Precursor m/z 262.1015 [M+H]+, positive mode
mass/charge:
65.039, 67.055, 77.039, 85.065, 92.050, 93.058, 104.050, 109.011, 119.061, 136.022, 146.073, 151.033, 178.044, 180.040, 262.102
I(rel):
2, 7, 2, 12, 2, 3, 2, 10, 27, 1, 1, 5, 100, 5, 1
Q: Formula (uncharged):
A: C13H15N3OS
Q: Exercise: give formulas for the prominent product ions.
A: 178.044 C8H8N3S+, 151.033 C7H7N2S+, 85.065 C5H9O+, 67.055 C5H7+
Q: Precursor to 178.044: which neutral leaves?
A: C5H8O
Q: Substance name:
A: 3-{[(oxolan-2-yl)methyl]sulfanyl}-4-phenyl-4H-1,2,4-triazole
Q: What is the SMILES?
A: c1ccc(-n2cnnc2SCC2CCCO2)cc1
Q: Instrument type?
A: Bruker timsTOF Pro 2
Q: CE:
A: 40 eV
Q: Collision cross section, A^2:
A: 156.0
